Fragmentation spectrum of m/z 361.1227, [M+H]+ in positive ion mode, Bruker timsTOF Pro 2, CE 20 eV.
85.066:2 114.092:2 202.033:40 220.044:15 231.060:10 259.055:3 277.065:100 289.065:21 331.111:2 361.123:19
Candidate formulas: C12H19F3N2O7 (+2.7 ppm), C18H20N2O4S (+2.9 ppm), C9H25N6O3PS2 (-3.6 ppm), C17H22ClFO5 (+4.0 ppm), C15H18F2N2O6 (+5.9 ppm); 106 CHNOPSFCl formulas within 10 ppm
What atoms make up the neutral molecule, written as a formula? C18H20N2O4S
Identify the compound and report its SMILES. Cc1ccc(-c2nc(C(=O)N(CC(=O)O)C3CCOCC3)cs2)cc1
